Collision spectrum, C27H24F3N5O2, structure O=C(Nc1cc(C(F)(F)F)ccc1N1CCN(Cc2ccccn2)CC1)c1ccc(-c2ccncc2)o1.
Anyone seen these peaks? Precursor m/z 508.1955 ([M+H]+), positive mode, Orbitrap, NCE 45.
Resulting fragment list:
"MZ","Relative intensity","assignment"
"93.057","0.07",""
"94.065","0.03","C6H8N+"
"106.065","0.03","C7H8N+"
"110.060","0.13",""
"118.065","0.06","C8H8N+"
"133.076","0.04","C8H9N2+"
"134.084","0.10",""
"135.091","0.63","C8H11N2+"
"146.060","0.03","C9H8NO+"
"161.107","0.05","C10H13N2+"
"172.039","1.00","C10H6NO2+"
"174.055","0.03","C10H8NO2+"
"229.059","0.03","C10H8F3N2O+"
"243.099","0.03",""
"311.064","0.03","C17H9F2N2O2+"
"363.143","0.04","C18H18F3N4O+"
